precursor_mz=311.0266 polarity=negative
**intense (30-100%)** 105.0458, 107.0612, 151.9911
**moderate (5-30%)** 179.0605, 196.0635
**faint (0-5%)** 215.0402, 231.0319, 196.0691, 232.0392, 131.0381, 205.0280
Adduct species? [M-H]-. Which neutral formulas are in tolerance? C13H13ClN2O3S (+1.1 ppm), C9H17ClF3O2PS (+3.6 ppm), C7H13F4N2O3PS (+5.8 ppm), C9H17N2O4PS2 (-9.2 ppm); 91 CHNOPSFCl formulas within 10 ppm. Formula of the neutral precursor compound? C13H13ClN2O3S. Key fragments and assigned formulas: 107.0612 C6H7N2-, 105.0458 C6H5N2-. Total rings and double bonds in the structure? 8. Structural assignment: COc1ccc(Cl)cc1S(=O)(=O)Nc1cc(C)ccn1. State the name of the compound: 5-chloro-2-methoxy-N-(4-methylpyridin-2-yl)benzene-1-sulfonamide. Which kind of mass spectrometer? Bruker timsTOF Pro 2. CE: 40 eV. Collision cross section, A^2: 166.2.
